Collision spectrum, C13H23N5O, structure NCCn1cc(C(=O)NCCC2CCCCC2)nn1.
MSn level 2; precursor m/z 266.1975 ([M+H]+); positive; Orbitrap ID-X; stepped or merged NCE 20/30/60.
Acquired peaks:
# m/e, Relative intensity (%)
42.034, 3
44.049, 64
55.054, 4
69.070, 10
70.028, 5
71.060, 6
83.060, 10
111.055, 100
111.117, 3
128.143, 26
195.150, 3
266.198, 6
